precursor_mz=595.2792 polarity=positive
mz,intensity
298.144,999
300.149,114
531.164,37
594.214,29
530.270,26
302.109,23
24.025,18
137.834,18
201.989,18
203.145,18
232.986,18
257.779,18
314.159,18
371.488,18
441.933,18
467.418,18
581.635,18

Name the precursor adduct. [2M+H]+. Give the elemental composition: C18H19NO3. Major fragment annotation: 298.144 C18H20NO3+. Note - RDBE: 10. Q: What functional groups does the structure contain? carboxylic acid, amide, benzene ring, pyrrolidine. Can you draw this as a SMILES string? CC1(C(=O)O)CCN(C(=O)Cc2cccc3ccccc23)C1. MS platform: Bruker timsTOF Pro 2. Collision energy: 20 eV. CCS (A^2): 226.8.
